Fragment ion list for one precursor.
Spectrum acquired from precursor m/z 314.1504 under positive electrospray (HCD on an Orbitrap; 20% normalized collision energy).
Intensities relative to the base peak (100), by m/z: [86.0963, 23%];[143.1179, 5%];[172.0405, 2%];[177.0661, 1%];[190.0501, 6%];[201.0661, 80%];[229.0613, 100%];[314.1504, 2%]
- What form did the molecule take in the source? [M+H]+
- Assigned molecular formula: C17H19N3O3
- What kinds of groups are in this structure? amide, benzene ring, pyridine, pyrrolidine
- Which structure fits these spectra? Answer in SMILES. CC1CCN(C(=O)CNC(=O)c2c[nH]c3ccccc3c2=O)C1
- Name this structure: 4-hydroxy-N-[2-(3-methylpyrrolidin-1-yl)-2-oxoethyl]quinoline-3-carboxamide
